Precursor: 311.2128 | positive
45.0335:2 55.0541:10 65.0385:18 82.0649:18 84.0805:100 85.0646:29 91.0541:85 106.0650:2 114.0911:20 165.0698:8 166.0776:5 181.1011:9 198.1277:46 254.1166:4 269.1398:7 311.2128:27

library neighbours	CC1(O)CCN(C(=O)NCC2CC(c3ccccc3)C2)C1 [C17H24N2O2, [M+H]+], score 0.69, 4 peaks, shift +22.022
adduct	[M+H]+
formula	C20H26N2O
smiles	COC1CNCCC1N(Cc1ccccc1)Cc1ccccc1
instrument	Orbitrap ID-X, MSn scans merged into one pseudo-MS2
collision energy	NCE 20/30/40/60 merged
